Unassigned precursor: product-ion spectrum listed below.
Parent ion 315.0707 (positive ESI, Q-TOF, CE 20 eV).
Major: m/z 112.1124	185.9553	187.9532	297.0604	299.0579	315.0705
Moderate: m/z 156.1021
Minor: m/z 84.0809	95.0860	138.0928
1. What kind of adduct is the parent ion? [M+H]+
2. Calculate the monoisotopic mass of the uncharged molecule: 314.0630
3. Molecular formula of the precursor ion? C13H20BrN2O2+
4. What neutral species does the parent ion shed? H2O (water) to 297.0604
5. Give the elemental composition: C13H19BrN2O2
6. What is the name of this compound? 1-[1-(4-bromo-1-methyl-1H-pyrrole-2-carbonyl)piperidin-2-yl]ethan-1-ol
7. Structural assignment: CC(O)C1CCCCN1C(=O)c1cc(Br)cn1C
